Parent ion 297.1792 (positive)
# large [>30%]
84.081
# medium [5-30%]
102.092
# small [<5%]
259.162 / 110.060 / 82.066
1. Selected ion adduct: [M+H]+
2. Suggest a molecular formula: C13H23F3N2O2
3. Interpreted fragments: 259.162 C13H21F2N2O+, 102.092 C5H12NO+, 84.081 C5H10N+
4. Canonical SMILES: CC(C)(C)CC(NC(=O)N1CCCC(O)C1)C(F)(F)F
5. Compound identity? 3-hydroxy-N-(1,1,1-trifluoro-4,4-dimethylpentan-2-yl)piperidine-1-carboxamide
6. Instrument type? Bruker timsTOF Pro 2
7. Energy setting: 40 eV
8. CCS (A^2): 164.4
